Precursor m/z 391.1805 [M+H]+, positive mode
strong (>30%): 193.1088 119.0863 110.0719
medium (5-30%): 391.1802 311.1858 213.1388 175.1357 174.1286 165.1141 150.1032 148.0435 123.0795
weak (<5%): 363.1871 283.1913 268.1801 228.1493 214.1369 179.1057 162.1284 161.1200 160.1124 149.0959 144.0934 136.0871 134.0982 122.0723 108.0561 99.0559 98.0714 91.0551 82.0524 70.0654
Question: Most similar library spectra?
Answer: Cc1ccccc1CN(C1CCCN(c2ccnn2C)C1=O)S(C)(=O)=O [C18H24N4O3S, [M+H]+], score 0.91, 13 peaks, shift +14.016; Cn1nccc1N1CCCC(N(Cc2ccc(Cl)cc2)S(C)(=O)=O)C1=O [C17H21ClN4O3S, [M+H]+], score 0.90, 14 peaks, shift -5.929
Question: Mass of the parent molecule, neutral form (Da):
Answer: 390.1726
Question: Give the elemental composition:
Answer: C19H26N4O3S
Question: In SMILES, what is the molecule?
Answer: Cc1cc(C)cc(CN(C2CCCN(c3ccnn3C)C2=O)S(C)(=O)=O)c1
Question: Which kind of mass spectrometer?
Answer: Bruker timsTOF Pro 2
Question: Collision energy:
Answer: 40 eV
Question: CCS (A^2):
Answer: 195.4
